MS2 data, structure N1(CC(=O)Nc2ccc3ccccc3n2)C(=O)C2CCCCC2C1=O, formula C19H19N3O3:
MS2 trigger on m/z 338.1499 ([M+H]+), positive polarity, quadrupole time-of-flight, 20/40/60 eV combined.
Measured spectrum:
LARGE (above 30% of base peak): 145.0770 [C9H9N2+] / 166.0871 [C9H12NO2+] / 338.1507 [C19H20N3O3+] | MEDIUM (5-30%): 81.0710 [C6H9+] / 95.0501 [C6H7O+] / 95.0866 [C7H11+] / 128.0503 [C9H6N+] | SMALL (below 5%): 93.0708 [C7H9+] / 109.0659 [C7H9O+] / 110.0975 [C7H12N+] / 157.0772 [C10H9N2+] / 320.1407 [C19H18N3O2+]
